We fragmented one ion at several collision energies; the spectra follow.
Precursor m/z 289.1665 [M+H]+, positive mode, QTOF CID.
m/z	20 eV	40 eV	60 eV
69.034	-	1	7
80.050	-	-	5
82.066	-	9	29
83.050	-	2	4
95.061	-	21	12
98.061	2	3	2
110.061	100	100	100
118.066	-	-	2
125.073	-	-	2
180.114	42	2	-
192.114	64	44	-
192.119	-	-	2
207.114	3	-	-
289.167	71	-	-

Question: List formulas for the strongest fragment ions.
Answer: 192.114 C10H14N3O+, 180.114 C9H14N3O+, 110.061 C6H8NO+, 95.061 C5H7N2+, 82.066 C5H8N+
Question: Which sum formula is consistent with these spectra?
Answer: C15H20N4O2
Question: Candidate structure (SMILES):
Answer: Cc1nc(CN2CCC(c3nc(C4CC4)no3)C2)oc1C
